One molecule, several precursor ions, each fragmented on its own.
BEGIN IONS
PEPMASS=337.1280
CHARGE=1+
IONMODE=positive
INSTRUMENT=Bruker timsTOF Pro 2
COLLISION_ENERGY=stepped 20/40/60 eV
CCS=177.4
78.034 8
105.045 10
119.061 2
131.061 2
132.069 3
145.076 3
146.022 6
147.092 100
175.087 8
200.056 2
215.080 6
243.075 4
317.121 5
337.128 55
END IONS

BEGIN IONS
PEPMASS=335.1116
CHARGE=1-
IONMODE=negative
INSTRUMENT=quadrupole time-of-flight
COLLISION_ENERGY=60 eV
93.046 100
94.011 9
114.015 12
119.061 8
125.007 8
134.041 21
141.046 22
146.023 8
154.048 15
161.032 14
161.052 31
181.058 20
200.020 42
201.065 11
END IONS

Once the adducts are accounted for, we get 336.1207 from 337.1280 as [M+H]+, 336.1189 from 335.1116 as [M-H]-.
{"formula": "C16H15F3N4O", "fragments": "from the [M+H]+ precursor, 175.087 C10H11N2O+; 147.092 C9H11N2+; 146.022 C6H3F3N+; 105.045 C6H5N2+; 78.034 C5H4N+", "smiles": "O=C1C(Nc2ccc(C(F)(F)F)cn2)CCCN1c1cccnc1"}
